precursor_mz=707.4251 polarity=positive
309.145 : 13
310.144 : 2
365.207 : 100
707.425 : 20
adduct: [2M+Na]+
neutral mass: 342.2168
formula: C18H26N6O
fragments: 365.207 C18H26N6NaO+; 309.145 C16H17N6O+
rdbe: 9
groups: amide; pyrazole
smiles: c1(C2CCCC2)nnc(NC(=O)c2cc(C3CC3)n(C(C)(C)C)n2)[nH]1
instrument: Bruker timsTOF Pro 2
collision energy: stepped 20/40/60 eV
ccs: 289.9
